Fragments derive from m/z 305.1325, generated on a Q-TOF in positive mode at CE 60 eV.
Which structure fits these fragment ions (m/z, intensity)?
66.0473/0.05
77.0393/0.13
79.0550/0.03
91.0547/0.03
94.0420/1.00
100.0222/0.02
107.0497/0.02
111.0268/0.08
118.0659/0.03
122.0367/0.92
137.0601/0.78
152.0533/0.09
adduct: [M+H]+
neutral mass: 304.1245
diagnostic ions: 107.0497 = hydroxybenzyl, 91.0547 = benzyl/tropylium, 77.0393 = phenyl
formula: C16H20N2O2S
rdbe: 8
smiles: COc1cc(CN2CCCC2c2csc(C)n2)ccc1O
